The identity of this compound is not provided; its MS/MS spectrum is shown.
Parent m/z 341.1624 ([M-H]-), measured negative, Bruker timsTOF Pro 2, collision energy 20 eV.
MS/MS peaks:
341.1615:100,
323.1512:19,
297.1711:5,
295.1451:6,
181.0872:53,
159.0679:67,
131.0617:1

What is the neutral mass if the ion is [M-H]-? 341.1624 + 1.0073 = 342.1697 Da.
Even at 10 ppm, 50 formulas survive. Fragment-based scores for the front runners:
C11H22N10OS -0.6 ppm, 97%
C11H28ClN6O2P -0.9 ppm, 96%
C9H24FN8O3P +1.1 ppm, 99%
C18H22N4O3 +1.4 ppm, 100%
C15H23FN4O4 -1.9 ppm, 81%
Fragment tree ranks C18H22N4O3 first (+1.4 ppm, RDBE 10).
The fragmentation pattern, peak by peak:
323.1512 C18H19N4O2-, loss of water (H2O)
297.1711 C17H21N4O-, loss of carbon dioxide (CO2)
181.0872 C10H13O3-, loss of C8H8N4
159.0679 C8H7N4-, loss of C10H14O3
Cleaved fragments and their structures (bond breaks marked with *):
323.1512 *C(=O)C1(CC(=O)Nc2cccc(-n3ccnn3)c2)CCCCCC1
297.1711 *C1(CC(=O)Nc2cccc(-n3ccnn3)c2)CCCCCC1
181.0872 *C(=O)CC1(C(=O)O)CCCCCC1
159.0679 *Nc1cccc(-n2ccnn2)c1
The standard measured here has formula C18H22N4O3 and structure O=C(CC1(C(=O)O)CCCCCC1)Nc1cccc(-n2ccnn2)c1.
